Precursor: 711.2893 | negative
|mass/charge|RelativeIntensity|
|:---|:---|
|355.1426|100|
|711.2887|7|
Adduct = [2M-H]-
Formula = C18H20N4O4
Instrument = Bruker timsTOF Pro 2
Collision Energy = 20 eV
Ccs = 252.4
